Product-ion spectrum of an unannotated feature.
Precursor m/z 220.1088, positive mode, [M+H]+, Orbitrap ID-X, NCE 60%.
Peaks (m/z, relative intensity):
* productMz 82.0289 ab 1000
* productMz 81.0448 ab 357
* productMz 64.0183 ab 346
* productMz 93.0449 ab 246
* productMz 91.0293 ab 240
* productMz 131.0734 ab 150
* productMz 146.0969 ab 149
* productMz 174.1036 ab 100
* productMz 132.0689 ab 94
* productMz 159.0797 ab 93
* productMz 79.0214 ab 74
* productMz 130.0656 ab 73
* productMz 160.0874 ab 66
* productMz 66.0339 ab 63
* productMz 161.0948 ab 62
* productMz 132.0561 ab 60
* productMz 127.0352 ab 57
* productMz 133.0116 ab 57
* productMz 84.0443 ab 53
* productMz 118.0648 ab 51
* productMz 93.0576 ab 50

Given [M+H]+, one obtains M = 220.1088 - 1.0073 = 219.1015 Da.
Neutral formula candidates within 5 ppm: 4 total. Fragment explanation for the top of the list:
C8H14FN3O3 -1.8 ppm, 47%
C11H13N3O2 +3.4 ppm, 93%
C9H18NO3P -4.1 ppm, 34%
C10H18ClNO2 -4.9 ppm, 2%
No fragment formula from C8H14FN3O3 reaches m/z 161.0948, yet C11H13N3O2 explains it as C9H11N3+.
Given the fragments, C11H13N3O2 is the most plausible formula (+3.4 ppm; RDBE 7).
Diagnostic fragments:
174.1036 C10H12N3+, loss of formic acid (or H2O + CO) (CH2O2)
93.0449 C5H5N2+, loss of C6H9NO2
91.0293 C5H3N2+, loss of C6H11NO2
81.0448 C4H5N2+, loss of C7H9NO2
64.0183 C4H2N+, loss of C7H12N2O2
Putative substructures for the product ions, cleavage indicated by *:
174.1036 *c1cnn(C)c1-n1c(C)ccc1C
81.0448 *c1cnn(C)c1*
Hence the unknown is Cc1ccc(C)n1-c1c(C(=O)O)cnn1C, corresponding to C11H13N3O2.
